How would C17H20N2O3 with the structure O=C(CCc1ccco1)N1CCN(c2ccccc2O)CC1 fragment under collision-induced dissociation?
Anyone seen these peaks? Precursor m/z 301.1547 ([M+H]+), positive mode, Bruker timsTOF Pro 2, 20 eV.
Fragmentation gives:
STRONG: 179.1183, 301.1550. MEDIUM: 81.0338, 192.1020, 258.1126. WEAK: 136.0761, 177.1020, 283.1431.
CCS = 167.3
